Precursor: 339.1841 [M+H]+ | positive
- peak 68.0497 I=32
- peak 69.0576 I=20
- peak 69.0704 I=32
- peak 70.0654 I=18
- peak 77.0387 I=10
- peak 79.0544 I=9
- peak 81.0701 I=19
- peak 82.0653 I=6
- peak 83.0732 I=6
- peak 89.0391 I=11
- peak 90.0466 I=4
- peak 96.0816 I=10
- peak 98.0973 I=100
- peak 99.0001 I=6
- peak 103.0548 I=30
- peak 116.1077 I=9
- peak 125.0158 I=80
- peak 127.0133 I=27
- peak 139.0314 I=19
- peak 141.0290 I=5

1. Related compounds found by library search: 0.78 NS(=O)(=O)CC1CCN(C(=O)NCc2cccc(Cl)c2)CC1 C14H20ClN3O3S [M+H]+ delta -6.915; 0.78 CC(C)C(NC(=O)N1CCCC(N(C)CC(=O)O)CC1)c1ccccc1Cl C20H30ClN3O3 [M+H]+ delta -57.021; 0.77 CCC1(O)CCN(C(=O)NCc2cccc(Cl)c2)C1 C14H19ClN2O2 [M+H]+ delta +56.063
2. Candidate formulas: C18H27ClN2O2 (+2.1 ppm), C9H26N10S2 (-4.5 ppm), C13H24F6N2O (-7.3 ppm), C16H26ClF3N2 (+9.4 ppm); 39 CHNOPSFCl formulas within 10 ppm
3. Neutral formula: C18H27ClN2O2
4. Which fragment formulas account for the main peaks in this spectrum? 125.0158 C7H6Cl+, 98.0973 C6H12N+, 68.0497 C4H6N+
5. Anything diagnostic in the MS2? 125.0158 = chlorobenzyl, 77.0387 = phenyl, 70.0654 = pyrrolinium (proline/pyrrolidine immonium)
6. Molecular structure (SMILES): c1(CC(C)(C)CNC(=O)N2CCC(C(C)O)C2)cccc(Cl)c1
7. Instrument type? Bruker timsTOF Pro 2
8. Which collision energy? 60 eV
9. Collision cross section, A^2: 176.5
